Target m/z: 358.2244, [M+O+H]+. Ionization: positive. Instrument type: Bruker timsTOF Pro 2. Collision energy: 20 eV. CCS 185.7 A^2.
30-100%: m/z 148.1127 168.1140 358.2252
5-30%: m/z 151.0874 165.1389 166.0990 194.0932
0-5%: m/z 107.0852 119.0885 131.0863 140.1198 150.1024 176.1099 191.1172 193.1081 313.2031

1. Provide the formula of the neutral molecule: C19H27N5O
2. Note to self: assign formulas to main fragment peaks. 313.2031 C18H25N4O+, 191.1172 C11H15N2O+, 166.0990 C8H12N3O+, 165.1389 C10H17N2+, 151.0874 C8H11N2O+, 148.1127 C10H14N+
3. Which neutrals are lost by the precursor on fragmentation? CH3NO (formamide (or NH3 + CO)) to 313.2031
4. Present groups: aniline nitrogen, urea, benzene ring, pyrazole
5. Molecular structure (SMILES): n1(C)ncc2c1CCCN(C(=O)NCc1cccc(NC(C)C)c1)C2
